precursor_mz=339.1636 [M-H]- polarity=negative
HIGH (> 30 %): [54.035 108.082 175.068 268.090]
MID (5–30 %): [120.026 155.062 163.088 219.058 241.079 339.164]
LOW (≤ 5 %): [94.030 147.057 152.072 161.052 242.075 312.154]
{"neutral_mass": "340.1699", "formula": "C19H21FN4O", "precursor_ion": "C19H20FN4O-", "groups": "amide; tertiary amine; benzene ring; pyrrolidine; pyrazole; aryl fluoride; alkyne", "smiles": "Cn1nc(-c2ccc(F)cc2)cc1C(=O)NCC#CCN1CCCC1", "instrument": "Orbitrap ID-X", "collision_energy": "NCE 30%"}
